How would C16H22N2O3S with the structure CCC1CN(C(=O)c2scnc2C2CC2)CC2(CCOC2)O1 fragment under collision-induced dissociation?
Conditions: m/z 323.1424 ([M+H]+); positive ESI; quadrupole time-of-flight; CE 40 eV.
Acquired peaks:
strong (>30%): 97.011 124.022 152.017
medium (5-30%): 83.049 124.112 154.013
weak (<5%): 80.049 99.006 126.001 126.017 136.021 154.032
Ion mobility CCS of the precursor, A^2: 177.6
